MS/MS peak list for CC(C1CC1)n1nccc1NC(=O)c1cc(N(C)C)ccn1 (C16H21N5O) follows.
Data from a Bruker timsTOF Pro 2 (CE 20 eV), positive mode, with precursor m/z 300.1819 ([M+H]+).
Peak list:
232.120:100[C11H14N5O+] 300.182:74[C16H22N5O+] 121.076:19[C7H9N2+] 282.171:14[C16H20N5+] 149.071:8[C8H9N2O+] 214.109:4[C11H12N5+]
